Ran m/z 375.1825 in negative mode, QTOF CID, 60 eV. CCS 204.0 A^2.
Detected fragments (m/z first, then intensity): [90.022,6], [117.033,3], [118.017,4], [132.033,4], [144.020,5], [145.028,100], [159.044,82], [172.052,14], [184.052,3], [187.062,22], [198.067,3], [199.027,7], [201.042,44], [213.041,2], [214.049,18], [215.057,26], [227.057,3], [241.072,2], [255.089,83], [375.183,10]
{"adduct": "[M-H]-", "neutral_mass": "376.1899", "precursor_ion": "C22H23N4O2-", "formula": "C22H24N4O2", "groups": "amide, benzene ring, pyridine, piperidine, pyrimidine", "smiles": "Cc1ccc(CC2CCN(C(=O)c3cc4c(=O)[nH]cnc4cn3)CC2)cc1C"}
